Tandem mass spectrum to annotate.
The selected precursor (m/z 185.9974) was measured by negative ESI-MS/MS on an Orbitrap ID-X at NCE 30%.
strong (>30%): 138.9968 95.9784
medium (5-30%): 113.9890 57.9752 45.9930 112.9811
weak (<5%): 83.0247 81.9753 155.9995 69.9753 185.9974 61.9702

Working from [M-H]-: M = 185.9974 + 1.0073 = 187.0047 Da.
Exam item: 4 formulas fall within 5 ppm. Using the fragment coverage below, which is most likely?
C4H7ClFNO4 -0.5 ppm, 86%
C3H7F2N3S2 -1.4 ppm, 8%
C5H5N3O3S -2.6 ppm, 100%
No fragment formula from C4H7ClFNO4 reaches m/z 81.9753, yet C5H5N3O3S explains it as C3NS-.
Note: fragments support C5H5N3O3S best. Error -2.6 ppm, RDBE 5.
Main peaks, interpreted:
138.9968 C5H3N2OS-, loss of HNO2
113.9890 C3H2N2OS-, loss of C2H2NO2
112.9811 C3HN2OS-, loss of C2H3NO2
95.9784 C3N2S-, loss of C2H4NO3
81.9753 C3NS-, loss of C2H4N2O3
45.9930 NO2-, loss of C5H4N2OS
These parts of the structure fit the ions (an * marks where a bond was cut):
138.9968 *c1cnc(NC(C)=O)s1
113.9890 *c1ncc([N+](*)=O)s1
112.9811 *c1ncc([N+](*)=O)s1
95.9784 *Nc1ncc(*)s1
Molecule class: Organic nitrogen compounds > Organonitrogen compounds > N-arylamides
Identification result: Nithiamide (C5H5N3O3S) with SMILES CC(=O)Nc1ncc([N+](=O)[O-])s1.
